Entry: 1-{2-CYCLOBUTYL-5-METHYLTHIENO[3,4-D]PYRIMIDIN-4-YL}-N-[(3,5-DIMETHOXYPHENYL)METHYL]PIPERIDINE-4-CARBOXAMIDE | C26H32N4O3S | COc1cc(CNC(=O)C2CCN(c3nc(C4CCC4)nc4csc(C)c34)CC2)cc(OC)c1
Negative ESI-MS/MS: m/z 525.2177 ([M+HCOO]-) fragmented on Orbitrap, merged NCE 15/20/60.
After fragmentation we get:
(44.998, 100)
(190.043, 20)
(218.074, 21)
(479.210, 13)
